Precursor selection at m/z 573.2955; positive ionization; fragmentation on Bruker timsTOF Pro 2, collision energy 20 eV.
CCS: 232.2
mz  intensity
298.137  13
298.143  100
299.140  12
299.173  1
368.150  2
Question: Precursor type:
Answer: [2M+Na]+
Question: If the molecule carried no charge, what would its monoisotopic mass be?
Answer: 275.1521
Question: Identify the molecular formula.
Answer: C16H21NO3
Question: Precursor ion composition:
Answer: C32H42N2NaO6+
